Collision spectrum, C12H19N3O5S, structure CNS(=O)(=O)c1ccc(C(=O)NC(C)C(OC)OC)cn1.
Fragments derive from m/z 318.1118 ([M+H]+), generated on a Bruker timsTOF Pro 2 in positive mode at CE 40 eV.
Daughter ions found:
104.050 39
108.068 72
114.055 73 C5H8NO2+
122.024 46
131.061 77 C8H7N2+
135.056 100
148.064 37 C8H8N2O+
159.056 60 C9H7N2O+
